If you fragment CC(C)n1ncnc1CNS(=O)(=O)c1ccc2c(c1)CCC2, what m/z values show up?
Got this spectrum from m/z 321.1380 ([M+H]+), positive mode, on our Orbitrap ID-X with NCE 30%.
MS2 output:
LARGE: 279.0915, 181.0320
MEDIUM: 135.0805, 145.0760, 321.1383, 124.0869, 100.0505, 261.0805, 213.1138, 142.0976
SMALL: 243.0701, 97.0508, 117.0703, 82.0400, 262.0645, 250.0648
